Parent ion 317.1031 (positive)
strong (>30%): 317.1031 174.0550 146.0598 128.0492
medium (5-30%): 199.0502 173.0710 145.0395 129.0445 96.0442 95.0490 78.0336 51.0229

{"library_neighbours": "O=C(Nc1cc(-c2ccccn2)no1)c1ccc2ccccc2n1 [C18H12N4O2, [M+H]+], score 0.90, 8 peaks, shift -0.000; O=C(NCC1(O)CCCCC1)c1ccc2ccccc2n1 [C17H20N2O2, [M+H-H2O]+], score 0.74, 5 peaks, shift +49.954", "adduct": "[M+H]+", "candidate_formulas": "C18H12N4O2 (-0.6 ppm), C10H16N6O4S (+1.4 ppm), C12H18Cl2N6 (-3.7 ppm); 33 CHNOPSFCl formulas within 5 ppm", "formula": "C18H12N4O2", "fragments": "173.0710 C10H9N2O+, 145.0395 C8H5N2O+, 129.0445 C8H5N2+, 128.0492 C9H6N+, 78.0336 C5H4N+", "groups": "amide; benzene ring; pyridine", "smiles": "O=C(Nc1cc(-c2ccccn2)no1)c1nccc2ccccc12", "name": "N-[3-(PYRIDIN-2-YL)-1,2-OXAZOL-5-YL]ISOQUINOLINE-1-CARBOXAMIDE", "instrument": "Orbitrap ID-X, MSn scans merged into one pseudo-MS2", "collision_energy": "stepped or merged NCE 20/30/40/60"}
